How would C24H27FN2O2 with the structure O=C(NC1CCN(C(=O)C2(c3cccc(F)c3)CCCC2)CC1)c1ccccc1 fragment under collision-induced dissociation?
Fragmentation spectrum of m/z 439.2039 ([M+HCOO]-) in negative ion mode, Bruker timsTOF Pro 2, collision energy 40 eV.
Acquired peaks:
strong (>30%): 393.196
medium (5-30%): 120.046 297.141
